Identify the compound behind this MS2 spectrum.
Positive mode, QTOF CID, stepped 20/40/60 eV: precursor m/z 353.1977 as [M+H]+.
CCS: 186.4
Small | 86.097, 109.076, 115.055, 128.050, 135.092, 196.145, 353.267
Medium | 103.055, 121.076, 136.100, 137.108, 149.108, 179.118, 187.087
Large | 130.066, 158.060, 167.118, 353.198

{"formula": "C20H24N4O2", "smiles": "n1ccn(CC)c1C1OCCC1CNCc1cc2ccccc2nc1O"}
